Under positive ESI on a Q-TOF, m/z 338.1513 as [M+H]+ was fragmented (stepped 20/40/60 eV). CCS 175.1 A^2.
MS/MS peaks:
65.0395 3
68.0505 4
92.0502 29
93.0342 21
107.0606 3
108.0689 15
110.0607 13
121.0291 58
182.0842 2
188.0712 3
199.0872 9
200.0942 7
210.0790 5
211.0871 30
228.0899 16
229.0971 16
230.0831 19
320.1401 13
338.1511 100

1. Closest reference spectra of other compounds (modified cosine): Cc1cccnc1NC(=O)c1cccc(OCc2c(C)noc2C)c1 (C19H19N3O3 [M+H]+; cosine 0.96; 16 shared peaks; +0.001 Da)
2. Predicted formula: C19H19N3O3
3. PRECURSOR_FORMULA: C19H20N3O3+
4. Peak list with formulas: 230.0831 C13H12NO3+; 229.0971 C13H13N2O2+; 228.0899 C13H12N2O2+; 211.0871 C13H11N2O+; 121.0291 C7H5O2+; 108.0689 C6H8N2+; 93.0342 C6H5O+; 92.0502 C6H6N+
5. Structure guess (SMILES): Cc1noc(C)c1COc1cccc(C(=O)Nc2ccc(C)cn2)c1
